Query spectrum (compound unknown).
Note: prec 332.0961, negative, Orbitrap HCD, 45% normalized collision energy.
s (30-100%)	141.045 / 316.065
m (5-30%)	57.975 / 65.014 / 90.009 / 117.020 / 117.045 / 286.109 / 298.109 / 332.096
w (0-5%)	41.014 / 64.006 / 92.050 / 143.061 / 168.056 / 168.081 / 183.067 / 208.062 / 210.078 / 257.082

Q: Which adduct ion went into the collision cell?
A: [M-H]-
Q: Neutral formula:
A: C18H15N5S
Q: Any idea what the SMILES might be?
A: c1cccc(-n2ncc3c(Nc4ccccc4)nc(SC)nc32)c1
